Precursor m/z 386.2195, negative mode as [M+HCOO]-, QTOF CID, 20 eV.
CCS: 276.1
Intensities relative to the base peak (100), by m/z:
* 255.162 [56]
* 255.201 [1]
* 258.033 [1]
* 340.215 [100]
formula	C19H27N5O
smiles	c1cc(NC(=O)NC(C)C)ccc1CNC1CCCc2c1cnn2C
